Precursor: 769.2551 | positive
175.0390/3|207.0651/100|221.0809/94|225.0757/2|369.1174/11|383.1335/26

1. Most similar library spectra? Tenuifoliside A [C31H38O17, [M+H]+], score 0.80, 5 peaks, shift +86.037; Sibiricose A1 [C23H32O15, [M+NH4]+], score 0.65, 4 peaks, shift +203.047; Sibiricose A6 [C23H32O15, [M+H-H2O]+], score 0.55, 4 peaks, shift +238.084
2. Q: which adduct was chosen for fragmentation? [M+H]+
3. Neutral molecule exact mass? 768.2477
4. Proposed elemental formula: C35H44O19
5. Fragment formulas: 383.1335 C18H23O9+; 369.1174 C17H21O9+; 221.0809 C12H13O4+; 207.0651 C11H11O4+
6. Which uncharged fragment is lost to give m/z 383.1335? C17H22O10
7. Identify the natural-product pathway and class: Shikimates and Phenylpropanoids / Lignans
8. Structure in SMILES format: c1(OC)c(OC)cc(C=CC(=O)OC2C(O)C(CO)OC2(CO)OC2OC(COC(=O)C=Cc3cc(OC)c(O)c(OC)c3)C(O)C(O)C2O)cc1OC
9. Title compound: Tenuifoliside C
10. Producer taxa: Polygala tenuifolia, Polygala sibirica, among others
11. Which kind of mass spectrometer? Orbitrap ID-X
12. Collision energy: NCE 20
